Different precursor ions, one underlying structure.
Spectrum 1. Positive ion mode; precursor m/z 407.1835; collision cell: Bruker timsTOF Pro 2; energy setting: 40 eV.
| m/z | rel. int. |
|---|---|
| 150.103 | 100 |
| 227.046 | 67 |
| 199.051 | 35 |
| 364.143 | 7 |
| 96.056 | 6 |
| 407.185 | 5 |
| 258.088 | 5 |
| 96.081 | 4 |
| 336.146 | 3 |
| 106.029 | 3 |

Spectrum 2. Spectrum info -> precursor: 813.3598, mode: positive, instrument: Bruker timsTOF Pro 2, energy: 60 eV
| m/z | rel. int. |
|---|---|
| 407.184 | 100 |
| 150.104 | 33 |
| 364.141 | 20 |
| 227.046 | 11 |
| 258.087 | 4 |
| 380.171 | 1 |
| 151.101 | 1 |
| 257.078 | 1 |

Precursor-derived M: 406.1762 from 407.1835 as [M+H]+, 406.1763 from 813.3598 as [2M+H]+.
Chemical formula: C21H22N6O3. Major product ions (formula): from the [2M+H]+ precursor, 407.184 C21H23N6O3+; 364.141 C19H18N5O3+; 258.087 C13H12N3O3+; 227.046 C12H7N2O3+; 150.104 C8H12N3+. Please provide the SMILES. Cc1noc2nc(-c3ccco3)cc(C(=O)N(C)Cc3nnc4n3CCCCC4)c12.
